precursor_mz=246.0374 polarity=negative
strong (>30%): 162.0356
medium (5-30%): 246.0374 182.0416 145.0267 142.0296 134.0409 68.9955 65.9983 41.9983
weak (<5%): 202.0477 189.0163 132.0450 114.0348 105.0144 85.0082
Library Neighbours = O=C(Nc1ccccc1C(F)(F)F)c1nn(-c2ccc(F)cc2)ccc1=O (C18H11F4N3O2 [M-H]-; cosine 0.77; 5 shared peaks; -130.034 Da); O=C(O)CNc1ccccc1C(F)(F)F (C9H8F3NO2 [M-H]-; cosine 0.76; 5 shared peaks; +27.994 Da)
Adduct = [M-H]-
Formula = C10H8F3NO3
Precursor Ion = C10H7F3NO3-
Fragments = 162.0356 C9H5FNO-; 145.0267 C7H4F3-; 142.0296 C9H4NO-; 65.9983 C3NO-; 41.9983 CNO-
Diagnostic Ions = 41.9983 = cyanate
Smiles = O=C(O)CNC(=O)c1ccccc1C(F)(F)F
Instrument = Orbitrap ID-X, MSn scans merged into one pseudo-MS2
Collision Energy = merged NCE 20/30/40/60
